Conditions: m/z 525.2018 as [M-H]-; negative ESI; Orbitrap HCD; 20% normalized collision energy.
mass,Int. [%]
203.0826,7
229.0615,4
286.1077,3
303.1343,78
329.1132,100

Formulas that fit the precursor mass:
C31H30N2O6 (-2.5 ppm), C18H36FN8O3PS2 (+3.3 ppm), C26H33F3N2O4S (-4.3 ppm); 202 CHNOPSFCl formulas within 5 ppm
Which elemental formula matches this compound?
C31H30N2O6
Assign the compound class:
Benzenoids > Fluorenes
Report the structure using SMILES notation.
CC(C)(C)OC(=O)n1cc(CC(NC(=O)OCC2c3ccccc3-c3ccccc32)C(=O)O)c2ccccc21
Any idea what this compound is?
Fmoc-D-Trp(Boc)-OH
